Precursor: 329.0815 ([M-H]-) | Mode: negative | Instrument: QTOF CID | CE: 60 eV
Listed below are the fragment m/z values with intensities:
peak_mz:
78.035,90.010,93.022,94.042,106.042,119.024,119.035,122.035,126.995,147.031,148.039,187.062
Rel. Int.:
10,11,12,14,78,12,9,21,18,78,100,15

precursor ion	C16H14ClN4O2-
formula	C16H15ClN4O2
groups	aniline nitrogen; benzene ring; pyrimidine; aryl chloride
smiles	C1CCC(Nc2ncnc3onc(C)c23)c2cccc(Cl)c2O1
